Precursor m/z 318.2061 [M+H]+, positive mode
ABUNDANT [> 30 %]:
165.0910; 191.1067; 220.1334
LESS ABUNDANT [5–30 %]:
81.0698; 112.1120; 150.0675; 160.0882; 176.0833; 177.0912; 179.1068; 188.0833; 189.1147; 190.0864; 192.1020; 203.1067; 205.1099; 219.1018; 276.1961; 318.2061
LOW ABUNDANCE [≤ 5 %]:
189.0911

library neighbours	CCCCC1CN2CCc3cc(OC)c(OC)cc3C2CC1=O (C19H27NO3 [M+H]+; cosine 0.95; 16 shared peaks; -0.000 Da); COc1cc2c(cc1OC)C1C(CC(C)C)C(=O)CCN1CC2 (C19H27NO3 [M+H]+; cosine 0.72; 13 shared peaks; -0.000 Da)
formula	C19H27NO3
fragments	220.1334 C13H18NO2+, 192.1020 C11H14NO2+, 191.1067 C12H15O2+, 177.0912 C11H13O2+, 176.0833 C11H12O2+, 165.0910 C10H13O2+, 160.0882 C11H12O+, 150.0675 C9H10O2+
rdbe	7
smiles	COc1cc2c(cc1OC)C1CC(=O)C(CC(C)C)CN1CC2
instrument	Orbitrap ID-X
collision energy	NCE 45%
